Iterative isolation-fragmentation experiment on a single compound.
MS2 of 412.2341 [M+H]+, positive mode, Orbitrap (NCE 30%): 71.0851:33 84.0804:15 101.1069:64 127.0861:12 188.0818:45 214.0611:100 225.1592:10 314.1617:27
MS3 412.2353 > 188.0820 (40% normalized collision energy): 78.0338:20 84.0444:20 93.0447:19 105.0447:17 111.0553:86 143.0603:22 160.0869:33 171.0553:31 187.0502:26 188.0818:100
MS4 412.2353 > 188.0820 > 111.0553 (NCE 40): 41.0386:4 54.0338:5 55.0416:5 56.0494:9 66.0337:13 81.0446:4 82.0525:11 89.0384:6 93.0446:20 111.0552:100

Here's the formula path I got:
C22H30N5O3+ -(C12H20N2O2)-> C10H10N3O+ -(C5H3N)-> C5H7N2O+
- What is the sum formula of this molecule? C22H29N5O3
- In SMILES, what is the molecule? CCC(CC)C(=O)N1CCC(NC(=O)Nc2ccc(Oc3cccnc3)nc2)CC1
